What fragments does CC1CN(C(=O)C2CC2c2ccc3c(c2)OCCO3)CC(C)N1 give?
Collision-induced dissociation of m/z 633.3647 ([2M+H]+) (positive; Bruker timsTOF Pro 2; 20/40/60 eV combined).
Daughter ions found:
{115.121, 3} = C6H15N2+
{147.081, 5} = C10H11O+
{165.102, 3} = C9H13N2O+
{203.070, 59} = C12H11O3+
{206.119, 3} = C12H16NO2+
{260.130, 8} = C15H18NO3+
{317.187, 100} = C18H25N2O3+
CCS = 253.8
